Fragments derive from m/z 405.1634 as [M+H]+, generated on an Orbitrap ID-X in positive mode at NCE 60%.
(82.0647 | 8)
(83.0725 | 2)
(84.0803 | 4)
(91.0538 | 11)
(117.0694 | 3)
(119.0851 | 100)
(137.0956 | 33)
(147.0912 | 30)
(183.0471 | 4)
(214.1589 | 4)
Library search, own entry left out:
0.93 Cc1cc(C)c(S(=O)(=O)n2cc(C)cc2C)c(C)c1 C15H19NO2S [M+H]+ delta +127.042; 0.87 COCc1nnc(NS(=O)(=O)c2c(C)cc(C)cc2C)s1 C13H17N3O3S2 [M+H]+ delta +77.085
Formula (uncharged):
C21H25FN2O3S
Give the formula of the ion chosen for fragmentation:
C21H26FN2O3S+
Which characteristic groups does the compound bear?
amide; sulfonamide; benzene ring; piperidine; aryl fluoride
Report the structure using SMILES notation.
Cc1cc(C)c(S(=O)(=O)N2CCCC(C(=O)Nc3ccccc3F)C2)c(C)c1
